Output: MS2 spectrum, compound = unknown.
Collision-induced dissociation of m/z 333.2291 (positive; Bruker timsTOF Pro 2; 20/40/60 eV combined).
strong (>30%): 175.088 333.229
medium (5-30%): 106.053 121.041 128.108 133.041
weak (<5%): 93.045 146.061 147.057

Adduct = [M+H]+
Formula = C18H28N4O2
Smiles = n1cc(C(=O)N(C)CC2CC(OC)CN2C)ccc1NCC1CC1
